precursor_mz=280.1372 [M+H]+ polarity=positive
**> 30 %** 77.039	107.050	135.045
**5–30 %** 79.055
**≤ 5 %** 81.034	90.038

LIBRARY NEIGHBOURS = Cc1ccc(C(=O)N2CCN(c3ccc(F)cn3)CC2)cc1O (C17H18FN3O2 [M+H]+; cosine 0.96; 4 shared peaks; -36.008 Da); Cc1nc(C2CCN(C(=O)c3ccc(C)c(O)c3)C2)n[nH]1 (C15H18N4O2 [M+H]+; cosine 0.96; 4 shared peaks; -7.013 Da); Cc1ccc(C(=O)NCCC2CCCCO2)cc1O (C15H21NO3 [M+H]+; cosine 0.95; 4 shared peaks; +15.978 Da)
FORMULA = C15H21NO2S
FRAGMENTS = 135.045 C8H7O2+; 107.050 C7H7O+; 79.055 C6H7+; 77.039 C6H5+
DIAGNOSTIC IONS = 77.039 = phenyl
SMILES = Cc1ccc(O)c(C(=O)N2CCSC(C)(C)CC2)c1
NAME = 2-(7,7-dimethyl-1,4-thiazepane-4-carbonyl)-4-methylphenol
INSTRUMENT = Bruker timsTOF Pro 2
COLLISION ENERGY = 60 eV
CCS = 164.9
